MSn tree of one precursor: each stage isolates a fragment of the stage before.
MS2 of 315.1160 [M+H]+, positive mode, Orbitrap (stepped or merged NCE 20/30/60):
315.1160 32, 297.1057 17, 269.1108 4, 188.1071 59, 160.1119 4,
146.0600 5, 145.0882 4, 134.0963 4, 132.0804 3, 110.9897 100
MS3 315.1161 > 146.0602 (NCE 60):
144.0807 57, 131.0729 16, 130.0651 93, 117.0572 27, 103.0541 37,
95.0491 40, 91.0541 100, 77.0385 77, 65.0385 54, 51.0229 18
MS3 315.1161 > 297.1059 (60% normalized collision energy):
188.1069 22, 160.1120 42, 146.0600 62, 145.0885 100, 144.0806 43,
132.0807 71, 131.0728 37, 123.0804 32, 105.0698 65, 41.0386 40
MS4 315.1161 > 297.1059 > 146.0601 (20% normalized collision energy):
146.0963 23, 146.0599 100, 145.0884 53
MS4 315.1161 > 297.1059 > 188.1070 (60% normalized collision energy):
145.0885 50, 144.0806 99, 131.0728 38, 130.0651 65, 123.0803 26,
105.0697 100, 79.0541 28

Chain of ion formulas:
C17H19N2O2S+ -(C8H11NOS)-> C9H8NO+
C17H19N2O2S+ -(H2O)-> C17H17N2OS+ -(C8H9NS)-> C9H8NO+
C17H19N2O2S+ -(H2O)-> C17H17N2OS+ -(C5H3NS)-> C12H14NO+
Formula: C17H18N2O2S. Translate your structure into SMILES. Cc1cc(C)cc(N2CCC(NC(=O)c3cccs3)C2=O)c1.
